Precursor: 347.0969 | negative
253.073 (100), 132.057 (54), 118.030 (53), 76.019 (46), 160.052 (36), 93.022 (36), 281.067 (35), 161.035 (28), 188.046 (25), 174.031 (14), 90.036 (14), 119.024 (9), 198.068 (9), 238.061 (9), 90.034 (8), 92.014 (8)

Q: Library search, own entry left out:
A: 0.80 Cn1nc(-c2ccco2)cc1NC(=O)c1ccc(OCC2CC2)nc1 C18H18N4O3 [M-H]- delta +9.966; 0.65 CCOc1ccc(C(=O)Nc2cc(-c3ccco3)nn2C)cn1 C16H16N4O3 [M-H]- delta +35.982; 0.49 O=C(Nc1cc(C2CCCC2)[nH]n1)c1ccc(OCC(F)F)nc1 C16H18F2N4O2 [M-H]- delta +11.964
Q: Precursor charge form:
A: [M-H]-
Q: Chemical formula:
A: C16H14F2N4O3
Q: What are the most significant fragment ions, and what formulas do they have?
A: 253.073 C13H9N4O2-; 132.057 C7H6N3-; 118.030 C7H4NO-
Q: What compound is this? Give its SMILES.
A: O=C(Nc1cc(-c2ccco2)nn1C)c1ccc(OCC(F)F)nc1
Q: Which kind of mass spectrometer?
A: Bruker timsTOF Pro 2
Q: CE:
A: 60 eV
Q: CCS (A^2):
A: 185.7
